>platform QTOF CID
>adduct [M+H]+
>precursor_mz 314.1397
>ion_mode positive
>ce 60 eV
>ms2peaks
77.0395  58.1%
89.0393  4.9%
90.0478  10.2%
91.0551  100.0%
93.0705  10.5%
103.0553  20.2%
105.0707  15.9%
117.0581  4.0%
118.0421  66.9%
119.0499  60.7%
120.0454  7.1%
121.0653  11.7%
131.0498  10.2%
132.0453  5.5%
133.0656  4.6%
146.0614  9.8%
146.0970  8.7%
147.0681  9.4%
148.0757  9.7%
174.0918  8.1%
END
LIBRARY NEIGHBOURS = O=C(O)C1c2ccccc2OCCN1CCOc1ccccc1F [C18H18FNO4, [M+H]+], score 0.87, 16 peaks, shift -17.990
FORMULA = C18H19NO4
SMILES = O=C(O)C1c2ccccc2OCCN1CCOc1ccccc1
